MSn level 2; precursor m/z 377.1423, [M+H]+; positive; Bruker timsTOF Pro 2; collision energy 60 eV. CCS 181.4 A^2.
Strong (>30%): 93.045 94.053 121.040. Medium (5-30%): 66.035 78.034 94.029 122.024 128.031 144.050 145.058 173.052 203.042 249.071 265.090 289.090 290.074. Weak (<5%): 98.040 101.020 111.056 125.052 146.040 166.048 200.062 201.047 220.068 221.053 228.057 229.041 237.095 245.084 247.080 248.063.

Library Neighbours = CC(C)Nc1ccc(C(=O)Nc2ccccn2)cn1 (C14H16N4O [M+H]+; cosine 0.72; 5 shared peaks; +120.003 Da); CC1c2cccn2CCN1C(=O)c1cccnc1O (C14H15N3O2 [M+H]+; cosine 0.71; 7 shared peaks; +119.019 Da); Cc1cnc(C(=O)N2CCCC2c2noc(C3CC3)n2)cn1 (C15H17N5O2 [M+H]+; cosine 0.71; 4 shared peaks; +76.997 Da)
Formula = C18H18F2N4O3
Smiles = CC(=O)Nc1cc(NC(=O)c2ccnc(NC(=O)C(C)C)c2)c(F)cc1F
